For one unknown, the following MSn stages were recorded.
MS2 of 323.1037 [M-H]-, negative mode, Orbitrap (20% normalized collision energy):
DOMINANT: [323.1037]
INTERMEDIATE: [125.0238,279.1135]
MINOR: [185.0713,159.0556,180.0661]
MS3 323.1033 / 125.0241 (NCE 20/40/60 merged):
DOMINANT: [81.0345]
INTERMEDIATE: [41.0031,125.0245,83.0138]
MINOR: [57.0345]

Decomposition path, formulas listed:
C18H15N2O4-, minus C12H10N2O gives C6H5O3-
Q: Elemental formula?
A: C18H16N2O4
Q: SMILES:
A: Cc1cc(OC2CN(C(=O)c3ccc4[nH]ccc4c3)C2)cc(=O)o1
